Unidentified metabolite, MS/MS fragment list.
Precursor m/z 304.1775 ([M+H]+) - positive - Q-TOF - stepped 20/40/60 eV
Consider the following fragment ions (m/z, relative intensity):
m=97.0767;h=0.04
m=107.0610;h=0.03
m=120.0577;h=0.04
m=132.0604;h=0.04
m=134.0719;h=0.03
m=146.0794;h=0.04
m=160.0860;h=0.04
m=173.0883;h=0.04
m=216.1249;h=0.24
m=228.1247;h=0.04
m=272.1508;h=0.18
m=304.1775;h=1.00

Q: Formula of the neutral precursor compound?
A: C15H21N5O2
Q: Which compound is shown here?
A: 4-[6-(3,5-dimethyl-1H-pyrazol-1-yl)pyridazin-3-yl]-2-(methoxymethyl)morpholine
Q: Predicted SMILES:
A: COCC1CN(c2ccc(-n3nc(C)cc3C)nn2)CCO1
